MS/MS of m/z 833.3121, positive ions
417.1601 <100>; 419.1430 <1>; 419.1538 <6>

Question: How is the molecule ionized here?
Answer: [2M+H]+
Question: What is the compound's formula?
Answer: C20H24N4O4S
Question: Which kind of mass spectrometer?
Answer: Bruker timsTOF Pro 2
Question: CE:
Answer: 20 eV
Question: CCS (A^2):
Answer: 278.5
